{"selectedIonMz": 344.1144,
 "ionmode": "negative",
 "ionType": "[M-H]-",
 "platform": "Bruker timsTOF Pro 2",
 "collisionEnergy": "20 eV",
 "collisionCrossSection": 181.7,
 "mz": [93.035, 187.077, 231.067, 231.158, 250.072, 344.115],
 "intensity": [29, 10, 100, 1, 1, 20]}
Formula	C18H19NO6
Groups	carboxylic acid; amide; benzene ring; morpholine; furan
Smiles	Cc1oc(C(=O)N2CCOCC2C(=O)O)cc1COc1ccccc1
